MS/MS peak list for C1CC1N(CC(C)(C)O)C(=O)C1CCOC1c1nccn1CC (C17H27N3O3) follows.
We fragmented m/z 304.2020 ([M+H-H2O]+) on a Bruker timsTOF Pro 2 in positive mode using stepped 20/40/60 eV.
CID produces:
dominant [above 30% of base peak] | 98.0841 [C5H10N2+], 122.0241, 220.1080 [C11H14N3O2+]
intermediate [5-30%] | 83.0624, 221.1184
CCS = 160.8
